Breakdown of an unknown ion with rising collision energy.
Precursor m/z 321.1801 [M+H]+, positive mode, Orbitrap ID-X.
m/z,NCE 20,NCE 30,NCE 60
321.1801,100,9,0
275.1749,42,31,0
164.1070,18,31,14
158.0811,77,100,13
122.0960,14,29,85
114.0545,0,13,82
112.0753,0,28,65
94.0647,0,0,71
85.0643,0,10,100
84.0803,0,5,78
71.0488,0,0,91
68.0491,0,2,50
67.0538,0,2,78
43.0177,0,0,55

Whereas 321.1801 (C17H25N2O4+) is the most intense fragment under gentle conditions, 85.0643 (C5H9O+) prevails under harsh ones.
{"fragments": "275.1749 C16H23N2O2+; 164.1070 C10H14NO+; 158.0811 C7H12NO3+; 122.0960 C8H12N+; 114.0545 C5H8NO2+; 112.0753 C6H10NO+; 94.0647 C6H8N+; 85.0643 C5H9O+", "formula": "C17H24N2O4", "name": "4-(2-ethylanilino)-4-oxo-2-(oxolan-2-ylmethylamino)butanoic acid", "smiles": "CCc1ccccc1NC(=O)CC(NCC1CCCO1)C(=O)O"}
